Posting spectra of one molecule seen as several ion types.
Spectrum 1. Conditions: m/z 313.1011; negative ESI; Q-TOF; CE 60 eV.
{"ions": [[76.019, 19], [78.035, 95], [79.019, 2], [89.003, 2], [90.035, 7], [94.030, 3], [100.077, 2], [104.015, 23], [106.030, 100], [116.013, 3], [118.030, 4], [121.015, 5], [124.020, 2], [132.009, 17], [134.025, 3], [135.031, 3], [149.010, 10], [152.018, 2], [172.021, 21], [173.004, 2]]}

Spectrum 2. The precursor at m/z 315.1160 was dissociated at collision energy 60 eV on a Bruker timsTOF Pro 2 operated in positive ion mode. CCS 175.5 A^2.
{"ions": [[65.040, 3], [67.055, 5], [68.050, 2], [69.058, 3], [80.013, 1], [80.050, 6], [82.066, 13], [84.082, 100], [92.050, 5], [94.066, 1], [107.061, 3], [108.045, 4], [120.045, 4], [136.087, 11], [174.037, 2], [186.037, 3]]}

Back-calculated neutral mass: 314.1084 from 313.1011 as [M-H]-; 314.1087 from 315.1160 as [M+H]+.
Formula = C14H16F2N2O4
Fragments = from the [M+H]+ precursor, 186.037 C8H6F2NO2+, 84.082 C5H10N+, 82.066 C5H8N+, 67.055 C5H7+
Smiles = O=C(COC1CCNCC1)Nc1ccc2c(c1)OC(F)(F)O2
Name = N-(2,2-difluoro-1,3-dioxaindan-5-yl)-2-(piperidin-4-yloxy)acetamide
